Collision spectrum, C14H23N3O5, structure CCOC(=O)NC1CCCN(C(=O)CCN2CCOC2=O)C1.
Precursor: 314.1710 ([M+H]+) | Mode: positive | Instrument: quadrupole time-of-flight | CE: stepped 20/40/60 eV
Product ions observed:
**large** 100.040 [C4H6NO2+],142.050 [C6H8NO3+],268.130 [C12H18N3O4+]
**medium** 84.081 [C5H10N+],127.087 [C6H11N2O+],314.171 [C14H24N3O5+]
**small** 88.039 [C3H6NO2+],181.097 [C9H13N2O2+]
Ion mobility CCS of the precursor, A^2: 164.6
